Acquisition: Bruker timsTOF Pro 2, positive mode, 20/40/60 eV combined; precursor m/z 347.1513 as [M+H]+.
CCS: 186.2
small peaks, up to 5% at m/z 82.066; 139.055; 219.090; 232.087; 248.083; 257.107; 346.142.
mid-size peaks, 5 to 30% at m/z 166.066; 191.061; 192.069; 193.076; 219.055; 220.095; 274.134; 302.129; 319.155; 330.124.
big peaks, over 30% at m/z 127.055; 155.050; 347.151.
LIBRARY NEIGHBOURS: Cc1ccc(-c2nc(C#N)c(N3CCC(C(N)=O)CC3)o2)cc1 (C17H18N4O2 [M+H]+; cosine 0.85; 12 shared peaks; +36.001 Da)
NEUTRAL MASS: 346.1430
FORMULA: C20H18N4O2
FRAGMENTS: 274.134 C18H16N3+, 166.066 C12H8N+, 127.055 C10H7+
GROUPS: amide; nitrile; benzene ring; piperidine
SMILES: N#Cc1nc(-c2cccc3ccccc23)oc1N1CCC(C(N)=O)CC1
NAME: 1-[4-cyano-2-(naphthalen-1-yl)-1,3-oxazol-5-yl]piperidine-4-carboxamide
